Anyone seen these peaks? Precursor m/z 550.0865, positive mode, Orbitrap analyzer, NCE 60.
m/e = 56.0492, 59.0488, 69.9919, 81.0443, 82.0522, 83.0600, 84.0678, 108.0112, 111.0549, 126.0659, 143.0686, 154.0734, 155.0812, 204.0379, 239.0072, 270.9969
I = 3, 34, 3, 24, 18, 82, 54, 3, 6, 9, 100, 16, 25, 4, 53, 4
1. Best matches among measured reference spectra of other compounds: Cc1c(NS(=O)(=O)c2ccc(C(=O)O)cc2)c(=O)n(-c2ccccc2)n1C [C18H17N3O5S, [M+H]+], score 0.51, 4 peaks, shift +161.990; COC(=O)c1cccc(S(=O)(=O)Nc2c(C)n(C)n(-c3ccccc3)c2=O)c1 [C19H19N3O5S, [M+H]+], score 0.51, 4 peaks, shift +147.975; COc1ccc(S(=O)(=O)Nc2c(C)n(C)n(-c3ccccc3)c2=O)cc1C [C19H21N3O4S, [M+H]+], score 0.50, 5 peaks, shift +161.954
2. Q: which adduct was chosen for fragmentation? [M+H]+
3. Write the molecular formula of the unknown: C21H22ClF2N3O8S
4. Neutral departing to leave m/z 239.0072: C9H17N3O7S
5. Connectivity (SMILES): COCCOC(=O)N1CCN(S(=O)(=O)c2cc(F)c(Oc3ccc(Cl)cc3)c(F)c2)C(C(=O)NO)C1
